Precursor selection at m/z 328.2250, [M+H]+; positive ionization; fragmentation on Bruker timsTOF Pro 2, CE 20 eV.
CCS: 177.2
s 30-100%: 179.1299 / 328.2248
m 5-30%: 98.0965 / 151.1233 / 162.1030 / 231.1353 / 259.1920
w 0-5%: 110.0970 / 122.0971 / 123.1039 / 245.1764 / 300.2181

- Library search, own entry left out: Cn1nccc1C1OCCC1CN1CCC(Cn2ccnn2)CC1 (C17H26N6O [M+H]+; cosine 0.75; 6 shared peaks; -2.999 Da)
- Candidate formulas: C17H25N7 (+1.8 ppm), C12H31FN5O2P (-6.8 ppm), C11H30ClN7O2 (+8.5 ppm), C16H32F3NS (-9.3 ppm), C18H30FNO3 (-9.9 ppm); 18 CHNOPSFCl formulas within 10 ppm
- What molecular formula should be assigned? C17H25N7
- The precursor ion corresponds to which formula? C17H26N7+
- Product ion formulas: 259.1920 C15H23N4+; 231.1353 C11H15N6+; 179.1299 C9H15N4+; 162.1030 C9H12N3+; 98.0965 C6H12N+
- Loss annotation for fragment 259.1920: C2H3N3
- Structure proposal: c1cn(CC2CCCCN2Cc2nnc(C3CC3)n2C2CC2)nn1
